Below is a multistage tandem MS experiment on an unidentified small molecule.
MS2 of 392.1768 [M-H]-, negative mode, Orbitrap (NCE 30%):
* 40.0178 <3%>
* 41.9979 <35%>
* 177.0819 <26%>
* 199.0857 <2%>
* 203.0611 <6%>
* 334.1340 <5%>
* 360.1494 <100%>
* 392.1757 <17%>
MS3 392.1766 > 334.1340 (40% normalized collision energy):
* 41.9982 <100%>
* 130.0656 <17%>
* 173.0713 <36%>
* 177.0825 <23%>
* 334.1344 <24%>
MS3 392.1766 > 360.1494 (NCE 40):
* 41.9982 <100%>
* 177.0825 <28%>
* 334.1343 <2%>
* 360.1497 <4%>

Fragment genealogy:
C23H23FN3O2- -(CH4O)-> C22H19FN3O-
Formula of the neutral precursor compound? C23H24FN3O2
Deduced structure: COCCn1cc(CC(=O)NCCc2c[nH]c3ccc(F)cc23)c2ccccc21
